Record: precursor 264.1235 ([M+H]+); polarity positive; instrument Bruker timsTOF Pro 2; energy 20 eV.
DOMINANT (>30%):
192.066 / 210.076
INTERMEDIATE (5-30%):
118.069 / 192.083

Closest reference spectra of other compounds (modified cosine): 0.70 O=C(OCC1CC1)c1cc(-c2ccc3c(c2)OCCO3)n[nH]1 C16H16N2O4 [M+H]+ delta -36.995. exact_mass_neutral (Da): 263.1158. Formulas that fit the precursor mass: C14H17NO4 (+1.8 ppm), C8H18N5O3P (+5.7 ppm), C12H14FN5O (-7.7 ppm), C5H16F3N7S (+8.5 ppm); 14 CHNOPSFCl formulas within 10 ppm. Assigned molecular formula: C14H17NO4. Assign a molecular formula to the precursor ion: C14H18NO4+. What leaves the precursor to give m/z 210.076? C4H6. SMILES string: Cc1ccc(C(=O)O)cc1NC(=O)COCC1CC1.
